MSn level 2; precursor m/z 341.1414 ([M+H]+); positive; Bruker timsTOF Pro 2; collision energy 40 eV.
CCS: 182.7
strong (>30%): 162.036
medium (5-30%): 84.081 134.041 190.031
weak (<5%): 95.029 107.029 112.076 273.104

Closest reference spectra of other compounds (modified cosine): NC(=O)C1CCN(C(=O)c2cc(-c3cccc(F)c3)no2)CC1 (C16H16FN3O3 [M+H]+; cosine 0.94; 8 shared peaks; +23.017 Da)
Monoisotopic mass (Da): 340.1336
Candidate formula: C18H17FN4O2
Peak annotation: 162.036 C9H5FNO+; 134.041 C8H5FN+; 84.081 C5H10N+
Which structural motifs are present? amide, benzene ring, piperidine, pyrazole, aryl fluoride
Structure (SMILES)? O=C(c1cc(-c2cccc(F)c2)no1)N1CCCC(n2cccn2)C1
